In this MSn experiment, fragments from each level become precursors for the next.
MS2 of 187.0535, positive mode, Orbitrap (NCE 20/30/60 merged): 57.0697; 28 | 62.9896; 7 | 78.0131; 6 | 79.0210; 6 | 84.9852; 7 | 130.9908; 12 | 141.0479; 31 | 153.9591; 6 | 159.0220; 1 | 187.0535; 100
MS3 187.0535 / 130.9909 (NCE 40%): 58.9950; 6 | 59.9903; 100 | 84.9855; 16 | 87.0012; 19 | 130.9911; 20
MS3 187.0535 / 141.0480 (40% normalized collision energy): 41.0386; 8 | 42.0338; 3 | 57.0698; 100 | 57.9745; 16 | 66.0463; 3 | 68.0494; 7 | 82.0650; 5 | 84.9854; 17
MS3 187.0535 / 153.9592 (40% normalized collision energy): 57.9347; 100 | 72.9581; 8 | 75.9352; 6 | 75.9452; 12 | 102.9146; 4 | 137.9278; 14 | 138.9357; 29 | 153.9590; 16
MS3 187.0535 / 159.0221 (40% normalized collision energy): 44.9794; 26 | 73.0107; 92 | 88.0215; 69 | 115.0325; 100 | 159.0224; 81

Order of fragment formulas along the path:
C7H11N2O2S+, minus C4H8 gives C3H3N2O2S+
C7H11N2O2S+, minus CH2O2 gives C6H9N2S+
C7H11N2O2S+, minus C2H4 gives C5H7N2O2S+
Question: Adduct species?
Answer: [M+H]+
Question: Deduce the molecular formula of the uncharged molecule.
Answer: C7H10N2O2S
Question: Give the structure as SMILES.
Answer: CC(C)(C)c1nnc(C(=O)O)s1
